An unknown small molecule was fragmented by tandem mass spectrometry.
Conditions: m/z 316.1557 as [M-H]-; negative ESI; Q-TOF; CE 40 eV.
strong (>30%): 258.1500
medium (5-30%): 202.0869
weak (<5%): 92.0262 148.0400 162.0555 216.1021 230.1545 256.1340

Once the [M-H]- adduct is accounted for, M = 316.1557 + 1.0073 = 317.1630 Da.
Accurate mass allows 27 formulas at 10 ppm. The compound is C18H23NO4 (+0.8 ppm, 8 rings plus double bonds).
Going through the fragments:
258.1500 C16H20NO2-, loss of C2H2O2
256.1340 C16H18NO2-, loss of acetic acid (C2H4O2)
202.0869 C12H12NO2-, loss of C6H10O2
Which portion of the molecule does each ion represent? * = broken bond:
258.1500 *Oc1cccc(C(=O)N2CCCC(CC=CC)C2)c1
256.1340 *Oc1cccc(C(=O)N2CCCC(CC=CC)C2)c1
202.0869 *Oc1cccc(C(=O)N2CCCC(*)C2)c1
We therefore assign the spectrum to CC=CCC1CCCN(C(=O)c2cccc(OCC(=O)O)c2)C1, a compound of formula C18H23NO4.
